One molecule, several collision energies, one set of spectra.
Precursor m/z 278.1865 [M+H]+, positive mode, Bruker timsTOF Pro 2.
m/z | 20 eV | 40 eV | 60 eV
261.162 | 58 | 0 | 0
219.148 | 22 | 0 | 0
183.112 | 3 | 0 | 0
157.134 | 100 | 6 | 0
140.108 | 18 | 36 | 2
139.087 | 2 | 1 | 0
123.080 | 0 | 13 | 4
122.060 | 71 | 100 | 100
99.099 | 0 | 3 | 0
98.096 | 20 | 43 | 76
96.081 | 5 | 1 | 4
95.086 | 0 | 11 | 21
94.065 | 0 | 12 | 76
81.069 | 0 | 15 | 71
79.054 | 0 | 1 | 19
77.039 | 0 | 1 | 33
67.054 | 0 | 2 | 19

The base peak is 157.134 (C8H17N2O+) when the collision energy is low and 122.060 (C7H8NO+) when it is high.
Fragments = 261.162 C15H21N2O2+, 219.148 C13H19N2O+, 157.134 C8H17N2O+, 140.108 C8H14NO+, 123.080 C8H11O+, 122.060 C7H8NO+, 98.096 C6H12N+, 95.086 C7H11+
Formula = C15H23N3O2
Smiles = Cc1cc(C)c(C(=O)NC2(CC(N)=O)CCCCC2)[nH]1
